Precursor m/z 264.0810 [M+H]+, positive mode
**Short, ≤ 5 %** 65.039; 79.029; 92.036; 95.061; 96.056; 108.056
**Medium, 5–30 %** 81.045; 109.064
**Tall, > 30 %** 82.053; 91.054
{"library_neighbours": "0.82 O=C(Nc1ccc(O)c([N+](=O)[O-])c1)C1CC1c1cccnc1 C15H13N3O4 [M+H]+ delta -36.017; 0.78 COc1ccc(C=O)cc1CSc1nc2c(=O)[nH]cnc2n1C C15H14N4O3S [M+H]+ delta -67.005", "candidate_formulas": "C7H16F3N3S2 (-0.2 ppm), C9H14FN3O3S (-1.0 ppm), C12H13N3O2S (+3.3 ppm), C14H11F2NO2 (-7.8 ppm), C9H17N3O2S2 (-9.5 ppm); 31 CHNOPSFCl formulas within 10 ppm", "formula": "C12H13N3O2S", "fragments": "91.054 C7H7+", "diagnostic_ions": "91.054 = benzyl/tropylium", "smiles": "Nc1ccc(NS(=O)(=O)Cc2ccccc2)cn1", "instrument": "Bruker timsTOF Pro 2", "collision_energy": "60 eV", "ccs": "158.6"}
